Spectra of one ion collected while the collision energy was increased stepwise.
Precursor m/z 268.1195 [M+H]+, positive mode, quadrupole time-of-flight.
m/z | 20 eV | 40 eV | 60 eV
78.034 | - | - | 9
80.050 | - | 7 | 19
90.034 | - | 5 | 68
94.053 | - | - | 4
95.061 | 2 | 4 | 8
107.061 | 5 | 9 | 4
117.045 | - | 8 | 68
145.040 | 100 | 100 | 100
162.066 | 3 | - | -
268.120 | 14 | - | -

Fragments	145.040 C8H5N2O+, 117.045 C7H5N2+, 90.034 C6H4N+, 80.050 C5H6N+
Formula	C14H13N5O
Smiles	N1(C(=O)c2cnn3ccccc23)CCc2nc[nH]c2C1
